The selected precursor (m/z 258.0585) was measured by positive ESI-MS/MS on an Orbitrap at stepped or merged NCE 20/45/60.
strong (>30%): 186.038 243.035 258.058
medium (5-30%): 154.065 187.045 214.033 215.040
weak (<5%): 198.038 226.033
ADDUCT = [M+H]+
FORMULA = C14H11NO2S
PRECURSOR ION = C14H12NO2S+
FRAGMENTS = 243.035 C13H9NO2S+; 226.033 C13H8NOS+; 215.040 C12H9NOS+; 214.033 C12H8NOS+; 198.038 C12H8NS+
SMILES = COc1cc(-c2nc3ccccc3s2)ccc1O
